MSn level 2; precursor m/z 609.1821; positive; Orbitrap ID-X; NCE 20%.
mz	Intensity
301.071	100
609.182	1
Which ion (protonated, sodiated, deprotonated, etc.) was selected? [M+H]+. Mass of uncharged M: 608.1741. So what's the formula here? C28H32O15. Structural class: Phenylpropanoids and polyketides / Flavonoids. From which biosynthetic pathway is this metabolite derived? Shikimates and Phenylpropanoids / Flavonoids. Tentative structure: COc1ccc(-c2cc(=O)c3c(O)cc(OC4OC(CO)C(O)C(O)C4OC4OC(C)C(O)C(O)C4O)cc3o2)cc1O. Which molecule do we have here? Neodiosmin. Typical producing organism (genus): Citrus.
